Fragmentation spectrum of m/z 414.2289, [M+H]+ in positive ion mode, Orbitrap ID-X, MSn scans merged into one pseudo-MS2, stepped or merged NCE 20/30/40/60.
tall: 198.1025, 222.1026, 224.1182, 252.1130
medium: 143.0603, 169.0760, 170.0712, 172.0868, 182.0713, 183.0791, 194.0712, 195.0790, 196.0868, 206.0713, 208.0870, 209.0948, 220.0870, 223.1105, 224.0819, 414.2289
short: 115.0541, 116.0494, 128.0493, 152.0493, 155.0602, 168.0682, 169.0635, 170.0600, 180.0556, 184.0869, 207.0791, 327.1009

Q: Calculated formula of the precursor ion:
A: C25H28N5O+
Q: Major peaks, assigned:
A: 252.1130 C15H14N3O+; 224.1182 C14H14N3+; 222.1026 C14H12N3+
Q: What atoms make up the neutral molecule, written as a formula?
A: C25H27N5O
Q: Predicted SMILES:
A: O=C(c1cccc(-c2nccnc2N2CCCC2)c1)N1CCN(c2ccccc2)CC1
Q: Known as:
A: 2-[3-(4-PHENYLPIPERAZINE-1-CARBONYL)PHENYL]-3-(PYRROLIDIN-1-YL)PYRAZINE
